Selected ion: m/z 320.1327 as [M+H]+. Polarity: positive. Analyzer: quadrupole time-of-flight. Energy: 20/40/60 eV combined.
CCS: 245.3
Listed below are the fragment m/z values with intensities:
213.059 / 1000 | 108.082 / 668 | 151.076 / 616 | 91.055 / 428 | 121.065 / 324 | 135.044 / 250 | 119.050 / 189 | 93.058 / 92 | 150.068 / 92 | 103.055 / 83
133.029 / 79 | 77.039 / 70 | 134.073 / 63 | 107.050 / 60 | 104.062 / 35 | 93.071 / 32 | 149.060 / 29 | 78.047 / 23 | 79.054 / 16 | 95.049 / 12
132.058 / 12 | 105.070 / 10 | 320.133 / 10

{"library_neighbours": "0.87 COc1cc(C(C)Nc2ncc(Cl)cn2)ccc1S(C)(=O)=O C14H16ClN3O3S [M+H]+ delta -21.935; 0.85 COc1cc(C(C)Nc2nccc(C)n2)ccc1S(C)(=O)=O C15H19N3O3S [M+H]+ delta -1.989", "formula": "C17H21NO3S", "rdbe": "8", "smiles": "COc1cc(C(C)Nc2cccc(C)c2)ccc1S(C)(=O)=O"}
